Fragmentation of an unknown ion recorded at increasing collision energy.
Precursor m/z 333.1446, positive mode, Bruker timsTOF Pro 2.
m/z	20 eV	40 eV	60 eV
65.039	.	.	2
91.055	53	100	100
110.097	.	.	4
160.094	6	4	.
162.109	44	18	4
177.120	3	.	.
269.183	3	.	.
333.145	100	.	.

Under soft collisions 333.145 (C15H23F2N2O2S+) leads; under hard collisions 91.055 (C7H7+) leads.
Adduct: [M+H]+
Fragments: 162.109 C8H14F2N+; 91.055 C7H7+
Formula: C15H22F2N2O2S
Smiles: O=S(=O)(Cc1ccccc1)NCC1CCN(CC(F)F)CC1
